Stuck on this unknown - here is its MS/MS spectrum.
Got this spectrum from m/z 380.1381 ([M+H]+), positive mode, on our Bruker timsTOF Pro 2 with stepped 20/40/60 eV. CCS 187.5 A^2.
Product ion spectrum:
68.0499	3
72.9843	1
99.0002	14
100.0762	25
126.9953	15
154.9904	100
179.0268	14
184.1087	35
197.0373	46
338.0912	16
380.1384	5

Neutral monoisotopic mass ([M+H]+): 380.1381 - 1.0073 = 379.1308 Da
Taking C18H22ClN3O4 from the 113 candidates at 10 ppm (+2.5 ppm error, RDBE 9).
Fragment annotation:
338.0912 C15H17ClN3O4+, loss of propene (C3H6)
197.0373 C10H10ClO2+, loss of C8H13N3O2
184.1087 C8H14N3O2+, loss of C10H9ClO2
179.0268 C10H8ClO+, loss of C8H15N3O3
154.9904 C7H4ClO2+, loss of C11H19N3O2
126.9953 C6H4ClO+, loss of C12H19N3O3
100.0762 C5H10NO+, loss of C13H13ClN2O3
Annotation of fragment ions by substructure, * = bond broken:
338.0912 *Oc1ccc(Cl)cc1C(=O)N1CC(OC)CC1c1nc(C)no1
197.0373 *C(=O)c1cc(Cl)ccc1OC(C)C
184.1087 *N1CC(OC)CC1c1nc(C)no1
154.9904 *Oc1ccc(Cl)cc1C(*)=O
Structure: COC1CC(c2nc(C)no2)N(C(=O)c2cc(Cl)ccc2OC(C)C)C1 (C18H22ClN3O4).
